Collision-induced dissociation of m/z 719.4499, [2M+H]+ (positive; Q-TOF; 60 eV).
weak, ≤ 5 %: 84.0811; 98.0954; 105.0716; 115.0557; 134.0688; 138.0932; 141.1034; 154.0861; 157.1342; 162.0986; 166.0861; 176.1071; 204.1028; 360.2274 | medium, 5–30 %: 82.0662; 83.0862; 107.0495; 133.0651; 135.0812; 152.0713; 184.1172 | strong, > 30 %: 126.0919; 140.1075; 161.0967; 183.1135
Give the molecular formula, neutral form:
C20H29N3O3
What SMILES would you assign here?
CCOc1ccc(C2CC2NC(=O)N2CCC(CC(=O)NC)CC2)cc1
What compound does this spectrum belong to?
N-[(1R,2S)-2-(4-ethoxyphenyl)cyclopropyl]-4-[(methylcarbamoyl)methyl]piperidine-1-carboxamide
